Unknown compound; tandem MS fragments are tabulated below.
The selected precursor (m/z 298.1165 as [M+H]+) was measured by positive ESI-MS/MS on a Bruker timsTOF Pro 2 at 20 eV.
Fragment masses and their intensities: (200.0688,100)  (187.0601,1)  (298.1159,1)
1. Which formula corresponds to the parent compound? C14H14F3N3O
2. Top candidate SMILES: CCc1nnc(CN2CCCc3c(F)c(F)cc(F)c32)o1
